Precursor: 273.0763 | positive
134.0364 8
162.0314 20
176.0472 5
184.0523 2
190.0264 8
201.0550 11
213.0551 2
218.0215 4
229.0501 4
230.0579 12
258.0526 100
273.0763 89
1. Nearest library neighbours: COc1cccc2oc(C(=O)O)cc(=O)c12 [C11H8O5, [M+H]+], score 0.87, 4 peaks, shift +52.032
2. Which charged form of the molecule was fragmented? [M+H-H2O]+
3. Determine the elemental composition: C15H14O6
4. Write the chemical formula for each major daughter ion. 258.0526 C14H10O5+, 230.0579 C13H10O4+, 162.0314 C9H6O3+
5. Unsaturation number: 9
6. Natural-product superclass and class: Polyketides > Naphthalenes > Naphthalenes and derivatives
7. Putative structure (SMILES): COc1cc(O)cc2cc3c(c(O)c12)C(=O)CC(C)(O)O3
8. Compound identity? O8-Demethylfonsecin B
9. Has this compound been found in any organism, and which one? Aspergillus carbonarius, Aspergillus tubingensis, Aspergillus niger, Aspergillus fonsecaeus
10. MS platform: Orbitrap ID-X, MSn scans merged into one pseudo-MS2
11. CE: NCE 20/40/45/60 merged
